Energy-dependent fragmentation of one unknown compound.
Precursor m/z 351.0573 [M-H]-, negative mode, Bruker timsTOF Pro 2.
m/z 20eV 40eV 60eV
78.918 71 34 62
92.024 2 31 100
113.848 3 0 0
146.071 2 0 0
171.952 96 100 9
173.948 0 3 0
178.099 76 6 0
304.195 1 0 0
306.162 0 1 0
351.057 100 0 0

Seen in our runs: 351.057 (C13H16BrN6O-) tops the low-energy scan, 92.024 (C4H2N3-) tops the high-energy scan.
Major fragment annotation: 178.099 C9H12N3O-, 171.952 C4H3BrN3-, 92.024 C4H2N3-, 78.918 Br-. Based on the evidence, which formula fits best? C13H17BrN6O. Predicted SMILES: COCc1n[nH]c(C2CCCCN2c2ncncc2Br)n1.
